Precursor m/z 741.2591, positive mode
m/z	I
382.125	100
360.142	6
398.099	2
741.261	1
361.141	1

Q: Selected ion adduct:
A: [2M+Na]+
Q: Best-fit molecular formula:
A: C17H20F3NO4
Q: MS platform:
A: Bruker timsTOF Pro 2
Q: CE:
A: 20 eV
Q: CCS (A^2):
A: 270.3
